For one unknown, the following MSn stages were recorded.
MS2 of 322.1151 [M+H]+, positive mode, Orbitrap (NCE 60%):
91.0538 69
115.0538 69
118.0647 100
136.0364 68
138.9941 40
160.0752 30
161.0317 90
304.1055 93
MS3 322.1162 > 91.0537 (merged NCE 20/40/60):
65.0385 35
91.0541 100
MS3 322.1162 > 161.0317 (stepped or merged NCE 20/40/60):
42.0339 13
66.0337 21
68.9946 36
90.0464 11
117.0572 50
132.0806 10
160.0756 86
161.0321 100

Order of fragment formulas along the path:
C16H15F3N3O+ -(C9H8F3N3O)-> C7H7+
C16H15F3N3O+ -(C10H11NO)-> C6H4F3N2+
Q: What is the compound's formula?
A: C16H14F3N3O
Q: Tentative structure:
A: C(=O)(c1cc(C(F)(F)F)nc(C)n1)N1c2ccccc2CC1C
